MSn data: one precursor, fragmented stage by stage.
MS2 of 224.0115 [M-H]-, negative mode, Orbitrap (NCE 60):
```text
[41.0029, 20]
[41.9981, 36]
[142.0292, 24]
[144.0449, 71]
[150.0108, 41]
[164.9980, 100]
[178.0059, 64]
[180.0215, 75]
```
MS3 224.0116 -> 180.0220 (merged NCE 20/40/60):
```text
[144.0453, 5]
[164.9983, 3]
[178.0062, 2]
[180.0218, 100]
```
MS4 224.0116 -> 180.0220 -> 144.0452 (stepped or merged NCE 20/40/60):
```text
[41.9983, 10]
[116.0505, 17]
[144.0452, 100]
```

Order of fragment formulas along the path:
C10H7ClNO3- -(CO2)-> C9H7ClNO- -(ClH)-> C9H6NO-
Which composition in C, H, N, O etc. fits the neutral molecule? C10H8ClNO3
SMILES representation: O=C(O)CC1C(=O)Nc2ccc(Cl)cc21
